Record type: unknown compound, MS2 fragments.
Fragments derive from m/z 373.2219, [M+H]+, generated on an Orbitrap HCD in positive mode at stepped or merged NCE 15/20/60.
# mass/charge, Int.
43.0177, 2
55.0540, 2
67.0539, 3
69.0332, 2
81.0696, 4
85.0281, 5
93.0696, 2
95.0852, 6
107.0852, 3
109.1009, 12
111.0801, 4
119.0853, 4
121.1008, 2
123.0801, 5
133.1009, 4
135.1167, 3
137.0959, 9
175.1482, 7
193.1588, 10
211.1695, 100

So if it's [M+H]+, the molecule itself is 373.2219 - 1.0073 = 372.2146 Da.
Only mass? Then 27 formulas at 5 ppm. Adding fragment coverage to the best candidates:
C13H25FN10O2 +0.1 ppm, 100%
C19H32O7 -0.5 ppm, 100%
C20H36O2S2 -2.8 ppm, 100%
C20H28N4O3 -4.1 ppm, 100%
Fragment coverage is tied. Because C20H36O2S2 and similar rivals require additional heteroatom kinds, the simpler C19H32O7 is chosen (-0.5 ppm; RDBE 4).
Observed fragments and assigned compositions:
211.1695 C13H23O2+, loss of an anhydrohexose (C6H10O5)
193.1588 C13H21O+, loss of a hexose (C6H12O6)
175.1482 C13H19+, loss of C6H14O7
137.0959 C9H13O+, loss of C10H20O6
123.0801 C8H11O+, loss of C11H22O6
119.0853 C9H11+, loss of C10H22O7
109.1009 C8H13+, loss of C11H20O7
95.0852 C7H11+, loss of C12H22O7
85.0281 C4H5O2+, loss of C15H28O5
Substructure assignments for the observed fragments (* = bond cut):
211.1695 *OC(C)CCC1=C(C)C(=O)CCC1(C)C
193.1588 *C(C)CCC1=C(C)C(=O)CCC1(C)C
137.0959 *C1=C(C)C(=O)CCC1(C)C
Which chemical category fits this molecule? Fatty Acyls / Fatty acyl glycosides
Compound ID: Megastigm-5-en-4-one 9-glucoside; molecular formula C19H32O7; SMILES O1C(CO)C(O)C(O)C(O)C1OC(C)CCC1=C(C)C(=O)CCC1(C)C
